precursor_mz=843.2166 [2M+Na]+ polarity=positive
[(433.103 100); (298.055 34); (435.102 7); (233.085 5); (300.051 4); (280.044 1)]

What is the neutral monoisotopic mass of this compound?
410.1134
Give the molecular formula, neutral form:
C19H23FN2O3S2
In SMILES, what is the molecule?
CC(C)(C)C(=O)NCCc1ccc(S(=O)(=O)N2CCc3cc(F)ccc32)s1
Instrument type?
Bruker timsTOF Pro 2
Which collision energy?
60 eV
Collision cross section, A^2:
271.2
